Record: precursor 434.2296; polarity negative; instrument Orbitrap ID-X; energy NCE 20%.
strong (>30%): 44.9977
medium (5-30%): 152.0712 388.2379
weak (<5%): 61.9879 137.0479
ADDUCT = [M+HCOO]-
FORMULA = C21H31N3O4
SMILES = COc1cccc(NC(=O)NC2CC3CCC(C2)N3C2CCOCC2)c1OC
